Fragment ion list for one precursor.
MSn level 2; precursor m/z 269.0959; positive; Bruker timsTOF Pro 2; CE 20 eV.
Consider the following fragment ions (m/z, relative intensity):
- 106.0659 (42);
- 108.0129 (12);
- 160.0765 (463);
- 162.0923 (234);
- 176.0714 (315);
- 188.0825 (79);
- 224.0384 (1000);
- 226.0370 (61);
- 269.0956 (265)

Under [M+H]+, neutral M equals 269.0959 - 1.0073 = 268.0886 Da.
Of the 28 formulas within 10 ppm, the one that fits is C12H16N2O3S (+1.7 ppm, RDBE 6).
What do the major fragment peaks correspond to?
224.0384 C10H10NO3S+, loss of dimethylamine or ethylamine (C2H7N)
162.0923 C10H12NO+, loss of C2H5NO2S
160.0765 C10H10NO+, loss of C2H7NO2S
106.0659 C7H8N+, loss of C5H9NO3S
Rough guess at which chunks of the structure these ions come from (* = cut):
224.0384 *S(=O)(=O)c1ccc(N2CCCC2=O)cc1
162.0923 *c1ccc(N2CCCC2=O)cc1
160.0765 *c1ccc(N2CCCC2=O)cc1
Taken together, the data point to N-ethyl-4-(2-oxopyrrolidin-1-yl)benzene-1-sulfonamide (C12H16N2O3S; c1(N2CCCC2=O)ccc(S(=O)(=O)NCC)cc1).
